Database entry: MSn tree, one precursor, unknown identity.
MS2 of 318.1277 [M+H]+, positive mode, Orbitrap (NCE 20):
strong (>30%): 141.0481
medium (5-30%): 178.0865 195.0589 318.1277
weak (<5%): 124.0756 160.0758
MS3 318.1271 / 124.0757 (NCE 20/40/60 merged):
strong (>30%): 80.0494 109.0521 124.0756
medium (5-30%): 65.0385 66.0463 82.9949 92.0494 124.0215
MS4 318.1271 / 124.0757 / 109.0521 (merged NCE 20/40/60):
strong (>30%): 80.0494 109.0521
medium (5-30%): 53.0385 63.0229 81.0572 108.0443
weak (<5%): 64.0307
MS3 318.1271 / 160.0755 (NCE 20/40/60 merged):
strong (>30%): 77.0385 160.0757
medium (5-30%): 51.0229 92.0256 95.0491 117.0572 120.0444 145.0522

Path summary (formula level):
C16H20N3O2S+, minus C9H10N2OS gives C7H10NO+, minus CH3 gives C6H7NO+
C16H20N3O2S+, minus C6H10N2OS gives C10H10NO+
Write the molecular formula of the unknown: C16H19N3O2S. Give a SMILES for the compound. COc1ccccc1NC(=O)CCSc1nc(C)cc(C)n1.
